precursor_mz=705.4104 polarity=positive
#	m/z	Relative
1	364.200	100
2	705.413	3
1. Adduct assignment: [2M+Na]+
2. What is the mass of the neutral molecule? 341.2103
3. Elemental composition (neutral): C20H27N3O2
4. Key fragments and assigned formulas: 364.200 C20H27N3NaO2+
5. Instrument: Bruker timsTOF Pro 2
6. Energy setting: 20 eV
7. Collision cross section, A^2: 272.2
